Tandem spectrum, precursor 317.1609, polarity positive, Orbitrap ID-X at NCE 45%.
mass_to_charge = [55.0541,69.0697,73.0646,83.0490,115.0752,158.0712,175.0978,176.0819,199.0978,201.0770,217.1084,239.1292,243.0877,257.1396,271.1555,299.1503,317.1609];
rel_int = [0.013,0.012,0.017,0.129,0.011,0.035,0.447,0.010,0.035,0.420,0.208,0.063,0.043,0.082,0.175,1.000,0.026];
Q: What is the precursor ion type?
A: [M+H]+
Q: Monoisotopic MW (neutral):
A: 316.1535
Q: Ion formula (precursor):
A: C16H21N4O3+
Q: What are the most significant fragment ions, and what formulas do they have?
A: 299.1503 C16H19N4O2+, 271.1555 C15H19N4O+, 257.1396 C14H17N4O+, 239.1292 C14H15N4+, 217.1084 C11H13N4O+, 201.0770 C10H9N4O+, 175.0978 C9H11N4+, 83.0490 C5H7O+
Q: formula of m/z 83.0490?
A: C5H7O+
Q: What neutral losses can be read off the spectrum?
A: H2O (water) to 299.1503, CH2O2 (formic acid (or H2O + CO)) to 271.1555, C2H4O2 (acetic acid) to 257.1396
Q: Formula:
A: C16H20N4O3
Q: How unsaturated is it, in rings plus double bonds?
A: 9
Q: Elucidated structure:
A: Cn1cnnc1-c1cccc(NC(=O)CC(C)(C)CC(=O)O)c1
